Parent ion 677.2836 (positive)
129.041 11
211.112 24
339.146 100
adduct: [2M+H]+
formula: C18H18N4O3
precursor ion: C36H37N8O6+
fragments: 339.146 C18H19N4O3+; 211.112 C15H15O+; 129.041 C3H5N4O2+
smiles: COc1ccccc1-c1ccc(C(C)NC(=O)c2nc(=O)[nH][nH]2)cc1
instrument: Bruker timsTOF Pro 2
collision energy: 20 eV
ccs: 254.5
